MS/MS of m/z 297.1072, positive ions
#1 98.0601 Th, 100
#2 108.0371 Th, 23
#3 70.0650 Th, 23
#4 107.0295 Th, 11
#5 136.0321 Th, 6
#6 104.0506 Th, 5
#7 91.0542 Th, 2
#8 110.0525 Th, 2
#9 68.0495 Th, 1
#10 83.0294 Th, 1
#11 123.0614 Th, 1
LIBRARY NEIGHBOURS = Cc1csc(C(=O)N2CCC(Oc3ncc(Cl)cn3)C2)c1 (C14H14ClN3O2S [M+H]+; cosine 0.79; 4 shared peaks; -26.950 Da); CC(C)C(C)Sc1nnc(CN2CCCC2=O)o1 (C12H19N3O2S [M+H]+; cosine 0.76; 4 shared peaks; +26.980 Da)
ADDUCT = [M+H]+
FORMULA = C14H17FN2O2S
FRAGMENTS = 108.0371 C7H5F+; 98.0601 C5H8NO+; 70.0650 C4H8N+
SMILES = c1cc(C(=O)NC2CC(=O)N(C)C2)cc(CSC)c1F
NAME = 4-fluoro-N-(1-methyl-5-oxopyrrolidin-3-yl)-3-[(methylsulfanyl)methyl]benzamide
INSTRUMENT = Bruker timsTOF Pro 2
COLLISION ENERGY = 60 eV
CCS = 174.8
